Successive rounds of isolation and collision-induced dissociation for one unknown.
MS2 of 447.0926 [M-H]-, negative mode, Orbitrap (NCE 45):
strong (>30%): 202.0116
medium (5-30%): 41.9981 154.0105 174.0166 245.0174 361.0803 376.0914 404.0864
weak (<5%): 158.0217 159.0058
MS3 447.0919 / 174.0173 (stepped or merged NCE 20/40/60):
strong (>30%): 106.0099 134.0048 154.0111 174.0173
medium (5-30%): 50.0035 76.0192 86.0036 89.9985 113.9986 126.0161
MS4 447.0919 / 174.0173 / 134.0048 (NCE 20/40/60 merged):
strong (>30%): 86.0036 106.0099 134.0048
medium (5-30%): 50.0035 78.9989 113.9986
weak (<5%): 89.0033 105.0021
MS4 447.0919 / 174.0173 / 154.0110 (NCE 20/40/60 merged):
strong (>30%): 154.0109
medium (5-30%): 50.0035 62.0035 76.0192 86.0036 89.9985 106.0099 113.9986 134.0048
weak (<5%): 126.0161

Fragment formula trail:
C20H14F3N4O5-, minus C13H11N3O4 gives C7H3F3NO-, minus F2H2 gives C7HFNO-
C20H14F3N4O5-, minus C13H11N3O4 gives C7H3F3NO-, minus FH gives C7H2F2NO-
What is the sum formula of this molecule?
C20H15F3N4O5
Elucidated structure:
CC1(c2ccc(CNC(=O)c3cc4c(C(F)(F)F)cc(=O)[nH]c4o3)cc2)NC(=O)NC1=O
